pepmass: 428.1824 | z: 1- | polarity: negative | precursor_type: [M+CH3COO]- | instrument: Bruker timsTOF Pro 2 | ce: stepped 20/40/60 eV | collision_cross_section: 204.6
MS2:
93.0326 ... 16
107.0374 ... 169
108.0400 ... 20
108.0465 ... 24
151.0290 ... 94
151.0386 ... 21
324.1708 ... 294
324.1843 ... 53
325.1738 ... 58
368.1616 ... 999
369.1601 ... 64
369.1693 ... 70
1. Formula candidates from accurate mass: C20H23N3O4 (-0.8 ppm), C20H23F4NO (-8.2 ppm), C12H25ClF5N5 (-9.0 ppm); 67 CHNOPSFCl formulas within 10 ppm
2. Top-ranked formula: C20H23N3O4
3. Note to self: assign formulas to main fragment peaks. 368.1616 C20H22N3O4-, 324.1708 C19H22N3O2-, 107.0374 C6H5NO-
4. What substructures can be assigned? carboxylic acid; amide; phenol; tertiary amine; benzene ring; piperazine
5. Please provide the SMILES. CN1CCN(C(C(=O)Nc2ccc(O)c(C(=O)O)c2)c2ccccc2)CC1
